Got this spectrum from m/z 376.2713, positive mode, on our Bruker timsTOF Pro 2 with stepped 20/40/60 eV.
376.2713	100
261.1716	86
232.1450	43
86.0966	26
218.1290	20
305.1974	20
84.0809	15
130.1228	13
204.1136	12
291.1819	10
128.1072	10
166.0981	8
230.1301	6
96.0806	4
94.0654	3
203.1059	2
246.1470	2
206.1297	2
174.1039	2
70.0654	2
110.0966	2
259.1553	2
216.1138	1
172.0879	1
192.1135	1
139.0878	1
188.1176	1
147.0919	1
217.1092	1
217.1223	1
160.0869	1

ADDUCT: [M+H]+
FORMULA: C20H33N5O2
PRECURSOR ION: C20H34N5O2+
FRAGMENTS: 261.1716 C14H21N4O+, 232.1450 C13H18N3O+, 86.0966 C5H12N+
SMILES: CN(CC(O)CN1CCC(c2nccc(N3CCOCC3)n2)CC1)C1CC1
